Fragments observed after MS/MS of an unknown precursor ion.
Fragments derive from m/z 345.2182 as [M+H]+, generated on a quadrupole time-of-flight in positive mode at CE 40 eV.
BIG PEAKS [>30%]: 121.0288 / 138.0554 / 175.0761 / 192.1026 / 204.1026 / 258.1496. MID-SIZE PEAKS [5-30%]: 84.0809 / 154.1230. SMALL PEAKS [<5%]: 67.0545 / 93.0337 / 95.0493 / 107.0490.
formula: C20H28N2O3
name: 4-cyclobutoxy-N-[(1R,2S)-2-(3-hydroxypyrrolidin-1-yl)cyclopentyl]benzamide
smiles: O=C(NC1CCCC1N1CCC(O)C1)c1ccc(OC2CCC2)cc1
